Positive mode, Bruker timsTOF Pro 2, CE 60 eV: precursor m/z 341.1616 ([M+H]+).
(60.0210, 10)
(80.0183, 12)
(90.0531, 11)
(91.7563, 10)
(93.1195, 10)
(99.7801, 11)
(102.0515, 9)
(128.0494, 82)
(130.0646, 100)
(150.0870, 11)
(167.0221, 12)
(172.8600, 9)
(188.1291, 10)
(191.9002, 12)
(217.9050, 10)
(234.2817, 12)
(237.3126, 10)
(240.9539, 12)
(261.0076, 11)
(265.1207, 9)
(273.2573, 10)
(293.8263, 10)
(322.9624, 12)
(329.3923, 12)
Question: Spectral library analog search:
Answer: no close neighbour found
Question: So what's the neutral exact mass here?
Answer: 340.1535
Question: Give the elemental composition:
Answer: C18H20N4O3
Question: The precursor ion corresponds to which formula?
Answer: C18H21N4O3+
Question: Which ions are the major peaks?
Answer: 130.0646 C9H8N+, 128.0494 C9H6N+
Question: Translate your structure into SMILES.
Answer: Cc1noc(C2C(C)OCCN2C(=O)c2cn(C)c3ccccc23)n1
